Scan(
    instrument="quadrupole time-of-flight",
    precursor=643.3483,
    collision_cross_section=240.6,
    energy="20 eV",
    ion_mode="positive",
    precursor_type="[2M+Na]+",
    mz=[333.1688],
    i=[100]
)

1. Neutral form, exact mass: 310.1794
2. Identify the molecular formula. C18H22N4O
